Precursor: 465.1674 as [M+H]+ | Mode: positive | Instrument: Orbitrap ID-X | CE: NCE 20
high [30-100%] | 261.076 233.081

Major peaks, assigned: 261.076 C14H13O5+, 233.081 C13H13O4+. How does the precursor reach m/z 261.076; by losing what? C11H12N2O2. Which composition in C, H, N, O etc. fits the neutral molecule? C25H24N2O7. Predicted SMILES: COc1cc(OC)c2c(C)c(CC(=O)NC(Cc3c[nH]c4ccccc34)C(=O)O)c(=O)oc2c1. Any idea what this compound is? EiM07-20344.
